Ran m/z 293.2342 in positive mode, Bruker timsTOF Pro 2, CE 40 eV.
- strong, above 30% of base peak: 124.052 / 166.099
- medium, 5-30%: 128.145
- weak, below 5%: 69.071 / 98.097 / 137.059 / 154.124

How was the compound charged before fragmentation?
[M+H]+
Candidate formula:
C16H28N4O
Peak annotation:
166.099 C8H12N3O+, 128.145 C8H18N+, 124.052 C5H6N3O+
Predicted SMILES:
c1(NC(=O)N2CCCC(CC)CC2)cc(CCC)nn1C
